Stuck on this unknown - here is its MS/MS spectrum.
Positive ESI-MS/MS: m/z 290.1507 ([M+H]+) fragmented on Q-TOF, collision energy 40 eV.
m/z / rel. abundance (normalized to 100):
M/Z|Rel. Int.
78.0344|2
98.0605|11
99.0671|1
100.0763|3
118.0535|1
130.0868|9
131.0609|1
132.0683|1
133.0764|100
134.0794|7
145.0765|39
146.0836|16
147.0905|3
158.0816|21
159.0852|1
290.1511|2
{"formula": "C15H19N3O3", "smiles": "COC(=O)C1CN(Cc2c(C)nc3ccccn23)CCO1"}
